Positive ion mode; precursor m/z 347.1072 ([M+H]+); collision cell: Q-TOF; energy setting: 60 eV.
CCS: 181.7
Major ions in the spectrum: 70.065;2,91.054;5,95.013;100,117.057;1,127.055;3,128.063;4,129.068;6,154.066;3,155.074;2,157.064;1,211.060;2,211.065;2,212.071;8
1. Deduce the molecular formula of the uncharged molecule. C17H18N2O4S
2. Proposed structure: O=C(c1ccco1)N1CCc2cc(S(=O)(=O)N3CCCC3)ccc21
